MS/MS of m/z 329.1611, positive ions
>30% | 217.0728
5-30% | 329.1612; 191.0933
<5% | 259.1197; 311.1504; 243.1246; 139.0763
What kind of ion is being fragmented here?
[M+H]+
Monoisotopic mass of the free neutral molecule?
328.1535
Possible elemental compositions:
C17H20N4O3 (+0.9 ppm), C12H23F3N4OS (-2.0 ppm), C14H24N4O3S (-9.4 ppm); 45 CHNOPSFCl formulas within 10 ppm
Suggest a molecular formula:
C17H20N4O3
Interpret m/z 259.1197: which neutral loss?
C4H6O
SMILES:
C1CC(C(=O)Nc2nnc(-c3ccccc3OC)[nH]2)C(C(=C)C)O1
Instrument:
Bruker timsTOF Pro 2
Energy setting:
20 eV
CCS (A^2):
181.8
